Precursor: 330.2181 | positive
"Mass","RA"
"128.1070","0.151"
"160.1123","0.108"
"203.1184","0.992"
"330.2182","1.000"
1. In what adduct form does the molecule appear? [M+H]+
2. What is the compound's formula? C19H27N3O2
3. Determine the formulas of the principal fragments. 203.1184 C12H15N2O+; 160.1123 C11H14N+; 128.1070 C7H14NO+
4. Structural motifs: aniline nitrogen; urea; benzene ring; piperidine; pyrrolidine
5. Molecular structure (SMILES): O=C(NC1CCCN(c2ccccc2)C1)N1CCC2(CCOC2)C1
6. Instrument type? Bruker timsTOF Pro 2
7. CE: 20 eV
8. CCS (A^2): 184.3
